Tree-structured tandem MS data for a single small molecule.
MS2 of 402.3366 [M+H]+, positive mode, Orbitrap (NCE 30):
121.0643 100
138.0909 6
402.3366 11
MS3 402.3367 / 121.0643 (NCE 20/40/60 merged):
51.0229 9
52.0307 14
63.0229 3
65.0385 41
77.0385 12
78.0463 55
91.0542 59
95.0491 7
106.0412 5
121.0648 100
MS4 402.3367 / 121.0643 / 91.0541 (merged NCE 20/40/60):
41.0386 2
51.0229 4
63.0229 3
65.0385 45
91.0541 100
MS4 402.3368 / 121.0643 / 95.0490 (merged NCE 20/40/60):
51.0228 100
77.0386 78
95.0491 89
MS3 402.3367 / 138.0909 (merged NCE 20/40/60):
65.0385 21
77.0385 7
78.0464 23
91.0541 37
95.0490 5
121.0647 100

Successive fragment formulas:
C26H44NO2+, minus C18H35NO gives C8H9O+, minus CH2O gives C7H7+
C26H44NO2+, minus C18H35NO gives C8H9O+, minus C2H2 gives C6H7O+
C26H44NO2+, minus C18H32O gives C8H12NO+
Which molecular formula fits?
C26H43NO2
Assigned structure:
C(=CCCCCCCCC(=O)NCc1cccc(OC)c1)CCCCCCCC
What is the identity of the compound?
(9Z)-N-[(3-Methoxyphenyl)methyl]-9-octadecenamide
